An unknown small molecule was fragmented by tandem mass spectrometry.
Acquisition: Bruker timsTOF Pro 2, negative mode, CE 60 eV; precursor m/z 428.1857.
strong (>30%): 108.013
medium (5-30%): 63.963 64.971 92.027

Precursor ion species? [M+HCOO]-. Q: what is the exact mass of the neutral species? 383.1879. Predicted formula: C18H29N3O4S. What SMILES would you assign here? CC(C)CN1CCOC(CNC(=O)c2cccc(S(=O)(=O)N(C)C)c2)C1.
